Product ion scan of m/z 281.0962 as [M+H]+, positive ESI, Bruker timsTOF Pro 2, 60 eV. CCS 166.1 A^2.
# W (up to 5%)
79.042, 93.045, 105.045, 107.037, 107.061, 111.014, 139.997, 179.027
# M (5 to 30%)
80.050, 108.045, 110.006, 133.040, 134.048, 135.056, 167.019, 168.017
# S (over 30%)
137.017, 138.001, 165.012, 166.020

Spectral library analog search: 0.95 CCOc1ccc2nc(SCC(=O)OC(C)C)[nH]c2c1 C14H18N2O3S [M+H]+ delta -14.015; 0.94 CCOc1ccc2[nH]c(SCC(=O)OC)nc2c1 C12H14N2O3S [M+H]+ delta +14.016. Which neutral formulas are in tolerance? C13H14ClFN4 (-0.6 ppm), C13H16N2O3S (+2.7 ppm), C15H14F2O3 (-7.8 ppm); 34 CHNOPSFCl formulas within 10 ppm. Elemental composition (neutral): C13H16N2O3S. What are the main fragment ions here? 179.027 C8H7N2OS+; 166.020 C7H6N2OS+; 165.012 C7H5N2OS+; 137.017 C6H5N2S+; 135.056 C7H7N2O+; 134.048 C7H6N2O+; 133.040 C7H5N2O+; 107.061 C6H7N2+. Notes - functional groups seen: ester; thioether; benzene ring; imidazole. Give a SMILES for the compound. CCOC(=O)CSc1nc2ccc(OCC)cc2[nH]1.
